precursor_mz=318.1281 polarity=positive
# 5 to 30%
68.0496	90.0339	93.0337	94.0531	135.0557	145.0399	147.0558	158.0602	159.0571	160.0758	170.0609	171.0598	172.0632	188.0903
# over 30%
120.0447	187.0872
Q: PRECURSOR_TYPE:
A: [M+H]+
Q: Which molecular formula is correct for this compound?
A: C16H19N3O2S
Q: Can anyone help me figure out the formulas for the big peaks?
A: 187.0872 C11H11N2O+, 145.0399 C8H5N2O+, 120.0447 C7H6NO+
Q: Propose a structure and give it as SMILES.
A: O=C(C1CCCN1c1nc2ccccc2o1)N1CCSCC1
Q: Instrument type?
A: Bruker timsTOF Pro 2
Q: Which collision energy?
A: 60 eV
Q: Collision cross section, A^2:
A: 170.2
